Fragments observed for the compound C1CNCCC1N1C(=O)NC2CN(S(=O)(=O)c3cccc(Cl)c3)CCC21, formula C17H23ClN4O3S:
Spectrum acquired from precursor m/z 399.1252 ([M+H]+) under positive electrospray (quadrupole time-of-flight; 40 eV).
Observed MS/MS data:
(84.0813, 98.7), (230.0045, 14.0), (299.0259, 16.7), (316.0525, 45.8), (354.0681, 7.1), (382.0999, 28.6)
(399.1268, 100.0)
